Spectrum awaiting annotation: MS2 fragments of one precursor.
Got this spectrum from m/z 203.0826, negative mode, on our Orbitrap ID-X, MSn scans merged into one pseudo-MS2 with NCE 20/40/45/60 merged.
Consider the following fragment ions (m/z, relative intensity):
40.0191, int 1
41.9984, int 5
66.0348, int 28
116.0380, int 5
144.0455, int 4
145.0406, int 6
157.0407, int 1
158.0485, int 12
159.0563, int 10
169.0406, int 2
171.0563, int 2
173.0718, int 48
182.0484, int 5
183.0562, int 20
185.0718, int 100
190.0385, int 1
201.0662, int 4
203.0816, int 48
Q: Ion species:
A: [M-H]-
Q: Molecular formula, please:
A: C11H12N2O2
Q: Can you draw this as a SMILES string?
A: OCCCc1nc(O)c2ccccc2n1
Q: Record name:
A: Pegamine
Q: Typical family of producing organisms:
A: Nitrariaceae
